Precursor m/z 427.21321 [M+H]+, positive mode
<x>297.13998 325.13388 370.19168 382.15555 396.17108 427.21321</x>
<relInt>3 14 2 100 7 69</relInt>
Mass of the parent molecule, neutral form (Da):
426.2056
Formulas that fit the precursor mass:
C15H31FN6O5S (-0.3 ppm), C23H35FO2S2 (-0.7 ppm), C26H26N4O2 (+0.8 ppm), C16H32F5N2O3P (-2.7 ppm); 61 CHNOPSFCl formulas within 5 ppm
From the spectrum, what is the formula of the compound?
C26H26N4O2
Parent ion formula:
C26H27N4O2+
Which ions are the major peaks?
396.17108 C25H22N3O2+, 382.15555 C24H20N3O2+, 325.13388 C22H17N2O+
Which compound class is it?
Indoles and derivatives / Indolecarboxylic acids and derivatives
Report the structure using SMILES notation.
CNC(=O)c1ccc2c(C(=Nc3cccc(CN(C)C)c3)c3ccccc3)c(O)[nH]c2c1
Molecule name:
MEK inhibitor
Instrument:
Orbitrap ID-X
Which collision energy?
NCE 20
